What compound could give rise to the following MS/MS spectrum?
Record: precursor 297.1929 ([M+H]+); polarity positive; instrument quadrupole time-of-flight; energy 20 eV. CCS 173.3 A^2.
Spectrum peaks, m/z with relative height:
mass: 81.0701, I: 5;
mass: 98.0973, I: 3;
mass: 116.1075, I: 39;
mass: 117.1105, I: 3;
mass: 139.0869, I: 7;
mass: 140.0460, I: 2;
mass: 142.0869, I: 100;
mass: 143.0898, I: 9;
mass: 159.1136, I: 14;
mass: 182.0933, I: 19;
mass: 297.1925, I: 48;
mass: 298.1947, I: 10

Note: [M+H]+ assumed; M = 297.1929 - 1.0073 = 296.1856 Da.
There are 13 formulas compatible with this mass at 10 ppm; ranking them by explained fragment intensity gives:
C14H24N4O3 +2.6 ppm, 90%
C8H25N8O2P +6.1 ppm, 81%
C9H22F2N8O -9.6 ppm, 81%
C12H29N2O4P -2.9 ppm, 36%
C12H26F2N4S +3.4 ppm, 36%
The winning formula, C14H24N4O3, shows a +2.6 ppm deviation and RDBE 5.
Which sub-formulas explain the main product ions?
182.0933 C8H12N3O2+, loss of C6H13NO
159.1136 C7H15N2O2+, loss of C7H10N2O
142.0869 C7H12NO2+, loss of C7H13N3O
139.0869 C7H11N2O+, loss of C7H14N2O2
116.1075 C6H14NO+, loss of C8H11N3O2
81.0701 C6H9+, loss of C8H16N4O3
Fragment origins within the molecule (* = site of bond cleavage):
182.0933 *C(=O)NCCc1nc(C(C)C)no1
159.1136 *NC(=O)N1CC(C)C(CO)C1
142.0869 *C(=O)N1CC(C)C(CO)C1
139.0869 *CCc1nc(C(C)C)no1
The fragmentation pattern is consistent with CC(C)c1noc(CCNC(=O)N2CC(C)C(CO)C2)n1, formula C14H24N4O3.
